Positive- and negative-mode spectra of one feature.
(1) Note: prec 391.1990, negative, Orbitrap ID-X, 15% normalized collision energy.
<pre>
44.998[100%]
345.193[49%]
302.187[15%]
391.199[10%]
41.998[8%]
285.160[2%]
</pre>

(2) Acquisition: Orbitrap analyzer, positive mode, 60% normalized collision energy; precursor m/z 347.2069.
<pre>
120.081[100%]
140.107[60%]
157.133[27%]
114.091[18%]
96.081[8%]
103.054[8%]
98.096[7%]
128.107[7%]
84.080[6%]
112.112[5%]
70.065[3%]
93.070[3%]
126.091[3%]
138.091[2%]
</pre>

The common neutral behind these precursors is 346.2008 from 391.1990 as [M+HCOO]-, 346.1996 from 347.2069 as [M+H]+.
1. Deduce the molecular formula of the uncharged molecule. C18H26N4O3
2. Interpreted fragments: from the [M+H]+ precursor, 157.133 C8H17N2O+, 140.107 C8H14NO+, 120.081 C8H10N+, 114.091 C6H12NO+, 96.081 C6H10N+
3. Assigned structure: NC(=O)NC(Cc1ccccc1)C(=O)NCC1CN2CCCC2CO1
